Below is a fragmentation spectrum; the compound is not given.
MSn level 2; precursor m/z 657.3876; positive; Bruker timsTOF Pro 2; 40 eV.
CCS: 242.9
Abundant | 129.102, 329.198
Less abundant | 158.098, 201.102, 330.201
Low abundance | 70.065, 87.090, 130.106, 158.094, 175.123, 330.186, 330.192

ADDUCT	[2M+H]+
FORMULA	C18H24N4O2
SMILES	CC(=O)N1CCC(NC(=O)NCCc2c[nH]c3cc(C)ccc23)C1
